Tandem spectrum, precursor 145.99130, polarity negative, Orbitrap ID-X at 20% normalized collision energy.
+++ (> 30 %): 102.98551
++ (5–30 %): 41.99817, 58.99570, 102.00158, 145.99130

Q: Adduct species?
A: [M-H]-
Q: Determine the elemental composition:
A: C4H5NO3S
Q: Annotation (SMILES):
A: O=C1NC(C(=O)O)CS1
Q: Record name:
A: Procysteine
